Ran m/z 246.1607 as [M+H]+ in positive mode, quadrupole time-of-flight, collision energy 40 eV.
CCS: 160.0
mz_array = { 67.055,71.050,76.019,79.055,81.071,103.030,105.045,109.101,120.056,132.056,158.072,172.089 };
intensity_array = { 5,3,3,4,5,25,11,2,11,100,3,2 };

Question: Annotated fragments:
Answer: 132.056 C7H6N3+, 120.056 C6H6N3+, 105.045 C6H5N2+, 103.030 C6H3N2+, 67.055 C5H7+
Question: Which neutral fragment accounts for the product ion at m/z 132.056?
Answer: C7H14O
Question: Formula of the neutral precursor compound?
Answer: C14H19N3O
Question: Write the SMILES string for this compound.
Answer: C1CCCC(CCCNc2ccc(C#N)cn2)O1
